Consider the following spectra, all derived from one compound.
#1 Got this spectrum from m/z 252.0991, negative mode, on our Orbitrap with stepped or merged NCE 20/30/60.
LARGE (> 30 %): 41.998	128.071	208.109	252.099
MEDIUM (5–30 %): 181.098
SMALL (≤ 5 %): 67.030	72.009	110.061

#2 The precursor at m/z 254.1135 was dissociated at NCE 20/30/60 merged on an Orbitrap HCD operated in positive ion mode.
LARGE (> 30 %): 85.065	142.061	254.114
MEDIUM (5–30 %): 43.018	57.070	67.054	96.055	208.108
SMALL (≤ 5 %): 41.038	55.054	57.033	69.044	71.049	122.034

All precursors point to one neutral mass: 253.1064 from 252.0991 as [M-H]-, 253.1062 from 254.1135 as [M+H]+.
Formula	C11H15N3O4
Fragments	from the [M+H]+ precursor, 208.108 C10H14N3O2+; 142.061 C5H8N3O2+; 85.065 C5H9O+; 67.054 C5H7+; 57.070 C4H9+
Smiles	O=C(O)Cn1cc(NC(=O)C2CCCCO2)cn1
